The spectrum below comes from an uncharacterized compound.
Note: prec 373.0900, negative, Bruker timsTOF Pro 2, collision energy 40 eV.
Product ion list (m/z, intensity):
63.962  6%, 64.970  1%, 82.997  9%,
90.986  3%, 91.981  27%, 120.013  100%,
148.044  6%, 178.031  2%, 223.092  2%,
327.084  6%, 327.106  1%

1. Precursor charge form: [M+HCOO]-
2. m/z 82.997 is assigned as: C4H3S-
3. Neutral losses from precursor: CH2O2 (formic acid from the adduct) to 327.084
4. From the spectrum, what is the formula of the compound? C14H20N2O3S2
5. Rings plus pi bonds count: 6
6. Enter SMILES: O=C(CCN1CCCS1(=O)=O)NC(c1cccs1)C1CC1
